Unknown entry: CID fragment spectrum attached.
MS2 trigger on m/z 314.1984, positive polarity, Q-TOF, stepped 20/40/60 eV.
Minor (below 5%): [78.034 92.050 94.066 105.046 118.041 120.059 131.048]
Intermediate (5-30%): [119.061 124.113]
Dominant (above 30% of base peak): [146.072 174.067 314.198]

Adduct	[M+H]+
Formula	C17H23N5O
Smiles	Cc1nn(C)c2ncc(C(=O)NC3CN(C4CC4)CC3C)cc12
Name	N-(1-cyclopropyl-4-methylpyrrolidin-3-yl)-1,3-dimethyl-1H-pyrazolo[3,4-b]pyridine-5-carboxamide
